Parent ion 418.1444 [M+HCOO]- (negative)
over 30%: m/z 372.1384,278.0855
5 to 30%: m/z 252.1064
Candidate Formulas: C10H25FN7O3PS (+0.2 ppm), C19H23N3O3S (+0.5 ppm), C19H21ClFN5 (-2.0 ppm), C17H28NO4PS (-3.9 ppm); 43 CHNOPSFCl formulas within 5 ppm
Formula: C19H23N3O3S
Precursor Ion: C20H24N3O5S-
Fragments: 372.1384 C19H22N3O3S-; 278.0855 C14H16NO3S-; 252.1064 C13H18NO2S-
Neutral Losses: CH2O2 (formic acid from the adduct) to 372.1384
Smiles: O=C(Nc1cccnc1)Nc1cccc(CS(=O)(=O)C2CCCCC2)c1
Instrument: Orbitrap ID-X
Collision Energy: NCE 15%
